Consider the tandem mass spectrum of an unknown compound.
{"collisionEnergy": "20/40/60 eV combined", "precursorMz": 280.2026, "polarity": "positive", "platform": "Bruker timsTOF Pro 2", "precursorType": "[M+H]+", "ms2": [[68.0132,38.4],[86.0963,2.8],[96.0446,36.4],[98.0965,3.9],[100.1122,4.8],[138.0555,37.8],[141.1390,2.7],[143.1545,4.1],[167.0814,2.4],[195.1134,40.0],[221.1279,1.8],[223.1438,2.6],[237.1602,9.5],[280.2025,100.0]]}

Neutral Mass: 279.1947
Precursor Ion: C15H26N3O2+
Fragments: 195.1134 C10H15N2O2+, 138.0555 C7H8NO2+, 68.0132 C3H2NO+
Formula: C15H25N3O2
Rdbe: 5
Groups: amide; tertiary amine
Smiles: CCCN1CCCN(C(=O)c2c(CC)noc2C)CC1
